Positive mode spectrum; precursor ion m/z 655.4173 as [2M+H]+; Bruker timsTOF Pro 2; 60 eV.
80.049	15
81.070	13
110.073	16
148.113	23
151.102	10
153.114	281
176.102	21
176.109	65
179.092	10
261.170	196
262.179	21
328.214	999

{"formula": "C18H25N5O", "precursor_ion": "C36H51N10O2+", "smiles": "n1(C2CCC(C(=O)N3CCn4c(CC)nnc4C3)CC2)cccc1"}
